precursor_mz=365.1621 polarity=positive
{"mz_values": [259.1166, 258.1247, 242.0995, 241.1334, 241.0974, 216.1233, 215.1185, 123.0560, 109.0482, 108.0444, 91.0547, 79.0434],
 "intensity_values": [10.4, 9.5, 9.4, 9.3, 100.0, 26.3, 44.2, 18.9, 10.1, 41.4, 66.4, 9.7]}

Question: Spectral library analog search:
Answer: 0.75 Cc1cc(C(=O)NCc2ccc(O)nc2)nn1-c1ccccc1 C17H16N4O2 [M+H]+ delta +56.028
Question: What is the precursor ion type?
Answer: [M+H]+
Question: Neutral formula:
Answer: C20H20N4O3
Question: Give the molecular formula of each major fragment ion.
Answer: 258.1247 C14H16N3O2+, 241.0974 C14H13N2O2+, 215.1185 C13H15N2O+, 123.0560 C6H7N2O+, 108.0444 C6H6NO+, 91.0547 C7H7+, 79.0434 C5H5N+
Question: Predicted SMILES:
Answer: COc1ccc(NC(=O)NCc2cccnc2OCc2ccccc2)cn1
Question: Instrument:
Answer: Bruker timsTOF Pro 2
Question: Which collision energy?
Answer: 20/40/60 eV combined
Question: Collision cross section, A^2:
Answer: 267.2
